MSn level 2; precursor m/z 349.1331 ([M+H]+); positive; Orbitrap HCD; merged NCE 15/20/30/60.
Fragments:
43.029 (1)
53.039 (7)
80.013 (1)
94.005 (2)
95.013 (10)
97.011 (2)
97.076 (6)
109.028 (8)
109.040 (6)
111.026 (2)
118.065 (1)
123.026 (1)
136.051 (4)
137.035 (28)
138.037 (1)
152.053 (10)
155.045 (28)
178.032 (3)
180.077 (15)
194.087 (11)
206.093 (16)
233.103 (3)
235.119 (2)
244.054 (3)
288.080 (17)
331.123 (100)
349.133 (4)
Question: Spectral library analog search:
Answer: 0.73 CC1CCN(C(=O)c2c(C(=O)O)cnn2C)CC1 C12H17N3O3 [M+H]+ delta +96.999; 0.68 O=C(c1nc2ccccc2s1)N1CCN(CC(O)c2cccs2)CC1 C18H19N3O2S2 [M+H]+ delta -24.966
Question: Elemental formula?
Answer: C16H20N4O3S
Question: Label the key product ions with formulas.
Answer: 331.123 C16H19N4O2S+; 288.080 C14H14N3O2S+; 137.035 C6H5N2O2+
Question: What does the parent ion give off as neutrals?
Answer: H2O (water) to 331.123
Question: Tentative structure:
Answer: Cn1nc(C(=O)N2CCN(CC(O)c3cccs3)CC2)ccc1=O
